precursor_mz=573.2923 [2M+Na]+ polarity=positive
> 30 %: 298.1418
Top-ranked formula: C16H21NO3. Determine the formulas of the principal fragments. 298.1418 C16H21NNaO3+. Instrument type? Bruker timsTOF Pro 2. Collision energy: 20 eV. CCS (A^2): 227.1.
